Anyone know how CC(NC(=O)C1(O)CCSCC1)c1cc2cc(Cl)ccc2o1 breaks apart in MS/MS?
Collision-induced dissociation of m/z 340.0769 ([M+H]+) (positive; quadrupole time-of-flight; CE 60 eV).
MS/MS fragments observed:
large (>30%): 116.062 [C9H8+]	115.055 [C9H7+]	144.057
medium (5-30%): 179.026 [C10H8ClO+]	151.032 [C9H8Cl+]
small (<5%): 83.050 [C5H7O+]
